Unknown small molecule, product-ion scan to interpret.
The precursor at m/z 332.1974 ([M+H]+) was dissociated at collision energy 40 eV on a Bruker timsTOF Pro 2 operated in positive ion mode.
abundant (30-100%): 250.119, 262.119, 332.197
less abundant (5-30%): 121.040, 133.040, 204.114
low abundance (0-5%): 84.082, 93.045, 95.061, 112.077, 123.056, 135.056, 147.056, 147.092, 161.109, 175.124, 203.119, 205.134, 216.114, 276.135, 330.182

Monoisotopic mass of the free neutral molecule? 331.1896. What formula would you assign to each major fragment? 262.119 C13H16N3O3+; 250.119 C12H16N3O3+; 204.114 C11H14N3O+; 203.119 C12H15N2O+; 133.040 C7H5N2O+; 121.040 C6H5N2O+. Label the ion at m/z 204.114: C11H14N3O+. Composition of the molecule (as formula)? C18H25N3O3. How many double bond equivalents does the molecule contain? 8. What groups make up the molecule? carboxylic acid; amide; aniline nitrogen; pyridine; piperidine; pyrrolidine. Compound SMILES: c1cc(C(=O)N2CCC(C)(C(=O)O)C2)cc(N2CCCCC2C)n1.
